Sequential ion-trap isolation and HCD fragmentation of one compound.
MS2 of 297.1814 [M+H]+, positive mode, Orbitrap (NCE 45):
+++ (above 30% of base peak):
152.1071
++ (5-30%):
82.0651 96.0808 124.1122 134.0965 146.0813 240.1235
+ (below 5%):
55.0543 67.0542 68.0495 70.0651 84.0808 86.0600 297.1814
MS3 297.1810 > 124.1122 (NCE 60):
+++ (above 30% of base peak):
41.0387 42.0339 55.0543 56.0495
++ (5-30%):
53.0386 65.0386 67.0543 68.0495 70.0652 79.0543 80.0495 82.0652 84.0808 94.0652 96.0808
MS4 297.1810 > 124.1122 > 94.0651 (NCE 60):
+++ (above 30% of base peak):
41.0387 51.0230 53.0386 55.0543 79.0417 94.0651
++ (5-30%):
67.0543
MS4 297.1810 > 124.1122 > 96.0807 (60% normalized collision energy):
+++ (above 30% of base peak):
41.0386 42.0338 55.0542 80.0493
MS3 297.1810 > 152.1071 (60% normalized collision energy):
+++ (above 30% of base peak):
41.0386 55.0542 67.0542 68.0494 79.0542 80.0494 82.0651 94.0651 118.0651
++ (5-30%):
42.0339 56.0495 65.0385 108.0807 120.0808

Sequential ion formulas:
C15H25N2O4+ -(C7H11NO4)-> C8H14N+ -(C2H6)-> C6H8N+
C15H25N2O4+ -(C7H11NO4)-> C8H14N+ -(C2H4)-> C6H10N+
C15H25N2O4+ -(C6H11NO3)-> C9H14NO+
{"formula": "C15H24N2O4", "smiles": "COC(=O)C1CC(O)CN1C(=O)C1CCN(C2CC2)CC1"}
